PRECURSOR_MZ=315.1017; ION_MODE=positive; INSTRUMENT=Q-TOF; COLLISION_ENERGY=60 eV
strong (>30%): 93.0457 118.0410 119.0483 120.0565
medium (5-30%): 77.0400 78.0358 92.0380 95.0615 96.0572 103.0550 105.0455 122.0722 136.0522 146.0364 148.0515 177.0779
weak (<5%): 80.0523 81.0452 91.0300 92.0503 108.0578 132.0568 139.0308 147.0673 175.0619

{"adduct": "[M+H]+", "formula": "C16H15ClN4O", "smiles": "CC(c1ccc(Cl)cc1)N(C)C(=O)c1ccc2nncn2c1"}
